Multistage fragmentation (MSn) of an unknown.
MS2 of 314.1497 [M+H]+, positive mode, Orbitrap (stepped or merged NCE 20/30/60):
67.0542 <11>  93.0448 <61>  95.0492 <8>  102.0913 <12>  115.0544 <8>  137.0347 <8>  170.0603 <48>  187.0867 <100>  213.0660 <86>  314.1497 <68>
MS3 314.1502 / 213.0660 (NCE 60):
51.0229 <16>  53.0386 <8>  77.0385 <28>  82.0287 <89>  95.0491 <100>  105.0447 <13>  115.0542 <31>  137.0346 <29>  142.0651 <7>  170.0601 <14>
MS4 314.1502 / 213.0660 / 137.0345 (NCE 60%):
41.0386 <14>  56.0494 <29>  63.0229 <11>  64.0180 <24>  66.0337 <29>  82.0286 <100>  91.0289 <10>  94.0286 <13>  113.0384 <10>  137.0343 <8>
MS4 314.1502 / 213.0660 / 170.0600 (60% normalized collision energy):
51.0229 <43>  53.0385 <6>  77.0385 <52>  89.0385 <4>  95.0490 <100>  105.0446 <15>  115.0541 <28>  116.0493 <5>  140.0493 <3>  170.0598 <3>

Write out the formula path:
C17H20N3O3+, minus C5H11NO gives C12H9N2O2+, minus C6H4 gives C6H5N2O2+
C17H20N3O3+, minus C5H11NO gives C12H9N2O2+, minus CHNO gives C11H8NO+
Which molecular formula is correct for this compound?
C17H19N3O3
Putative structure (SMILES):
O=C(NCC1CC(O)C1)Nc1cccc(Oc2ccccc2)n1
